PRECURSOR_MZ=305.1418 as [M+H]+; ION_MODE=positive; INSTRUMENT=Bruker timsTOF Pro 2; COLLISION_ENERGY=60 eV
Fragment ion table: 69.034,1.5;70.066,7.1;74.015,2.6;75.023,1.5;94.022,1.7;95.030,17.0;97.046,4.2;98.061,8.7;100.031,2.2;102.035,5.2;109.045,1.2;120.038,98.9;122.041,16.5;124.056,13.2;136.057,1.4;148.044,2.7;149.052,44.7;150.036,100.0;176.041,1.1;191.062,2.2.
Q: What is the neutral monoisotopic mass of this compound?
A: 304.1336
Q: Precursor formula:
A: C15H18FN4O2+
Q: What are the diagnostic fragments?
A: 70.066 = pyrrolinium (proline/pyrrolidine immonium)
Q: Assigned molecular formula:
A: C15H17FN4O2
Q: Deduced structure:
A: Cc1nc(C(NC(=O)C2CCNC2)c2ccccc2F)no1
